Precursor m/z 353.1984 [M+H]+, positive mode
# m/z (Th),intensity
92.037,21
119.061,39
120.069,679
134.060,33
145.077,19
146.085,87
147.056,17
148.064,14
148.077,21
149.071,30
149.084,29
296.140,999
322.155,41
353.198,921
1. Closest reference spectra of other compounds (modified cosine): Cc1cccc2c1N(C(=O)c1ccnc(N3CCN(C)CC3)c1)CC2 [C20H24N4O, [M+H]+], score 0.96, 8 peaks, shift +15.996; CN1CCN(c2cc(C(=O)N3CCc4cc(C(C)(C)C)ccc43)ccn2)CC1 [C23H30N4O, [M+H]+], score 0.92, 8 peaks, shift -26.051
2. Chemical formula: C20H24N4O2
3. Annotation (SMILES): COc1ccc2c(c1)CCN2C(=O)c1ccnc(N2CCN(C)CC2)c1
4. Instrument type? Bruker timsTOF Pro 2
5. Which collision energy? stepped 20/40/60 eV
6. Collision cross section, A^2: 193.3
